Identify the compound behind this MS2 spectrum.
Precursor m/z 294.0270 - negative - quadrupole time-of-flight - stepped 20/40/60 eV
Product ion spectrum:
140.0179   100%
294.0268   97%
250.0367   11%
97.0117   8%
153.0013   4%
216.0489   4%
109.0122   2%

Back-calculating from [M-H]-, 294.0270 + 1.0073 yields a neutral mass of 295.0343 Da.
Formula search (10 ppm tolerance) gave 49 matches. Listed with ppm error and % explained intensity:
C10H14FNO4S2 -1.9 ppm, 89%
C13H13NO3S2 +2.0 ppm, 100%
C9H13NO8S -6.5 ppm, 89%
C13H13NO3S2 (+2.0 ppm, RDBE 8) gives the best fit to the product ions.
Annotated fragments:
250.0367 C12H12NOS2-, loss of carbon dioxide (CO2)
153.0013 C7H5O2S-, loss of C6H7NOS
140.0179 C6H6NOS-, loss of C7H6O2S
97.0117 C5H5S-, loss of C8H7NO3S
Fragmentation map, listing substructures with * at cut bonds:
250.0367 *CC(NC(=O)c1cscc1C)c1cccs1
153.0013 *C(CC(=O)O)c1cccs1
140.0179 *NC(=O)c1cscc1C
97.0117 *c1cscc1C
Compound: Cc1cscc1C(=O)NC(CC(=O)O)c1cccs1; Formula: C13H13NO3S2
